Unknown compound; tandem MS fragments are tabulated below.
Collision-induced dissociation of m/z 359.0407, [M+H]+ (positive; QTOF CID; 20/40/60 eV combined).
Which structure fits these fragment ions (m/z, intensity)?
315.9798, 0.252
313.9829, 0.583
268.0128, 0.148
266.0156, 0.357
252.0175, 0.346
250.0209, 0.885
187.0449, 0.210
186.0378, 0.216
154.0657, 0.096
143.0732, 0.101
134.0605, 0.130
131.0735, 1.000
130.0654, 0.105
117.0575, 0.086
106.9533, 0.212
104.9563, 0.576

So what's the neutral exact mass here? 358.0325
What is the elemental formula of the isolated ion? C13H16ClN4O2S2+
Note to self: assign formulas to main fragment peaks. 313.9829 C11H9ClN3O2S2+; 250.0209 C11H9ClN3S+; 131.0735 C9H9N+
What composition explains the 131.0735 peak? C9H9N+
What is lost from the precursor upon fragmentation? C2H7N (dimethylamine or ethylamine) to 313.9829
Assigned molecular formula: C13H15ClN4O2S2
Determine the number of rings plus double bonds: 8
What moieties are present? aniline nitrogen; sulfonamide; benzene ring; aryl chloride
Candidate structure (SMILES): CN(C)S(=O)(=O)c1ccc2c(c1)CCN2Cc1nnsc1Cl
